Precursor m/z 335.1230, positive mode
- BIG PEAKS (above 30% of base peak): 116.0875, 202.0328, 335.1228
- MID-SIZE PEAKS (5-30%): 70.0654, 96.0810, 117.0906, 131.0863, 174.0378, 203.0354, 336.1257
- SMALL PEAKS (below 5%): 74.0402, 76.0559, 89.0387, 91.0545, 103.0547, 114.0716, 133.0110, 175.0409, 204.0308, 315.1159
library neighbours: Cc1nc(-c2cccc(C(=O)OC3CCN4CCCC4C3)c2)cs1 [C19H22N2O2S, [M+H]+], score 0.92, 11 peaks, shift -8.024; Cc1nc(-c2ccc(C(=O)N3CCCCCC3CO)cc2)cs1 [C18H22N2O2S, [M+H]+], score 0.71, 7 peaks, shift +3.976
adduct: [M+H]+
candidate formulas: C9H21ClF2N6OS (+0.9 ppm), C17H19FN2O2S (+1.8 ppm), C11H24ClFN2O4S (+8.3 ppm), C11H18N4O8 (+9.8 ppm); 77 CHNOPSFCl formulas within 10 ppm
formula: C17H19FN2O2S
precursor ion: C17H20FN2O2S+
groups: ester; tertiary amine; benzene ring; pyrrolidine; thiazole
smiles: Cc1nc(-c2cccc(C(=O)OC3CCN(CCF)C3)c2)cs1
instrument: Bruker timsTOF Pro 2
collision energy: stepped 20/40/60 eV
ccs: 185.3
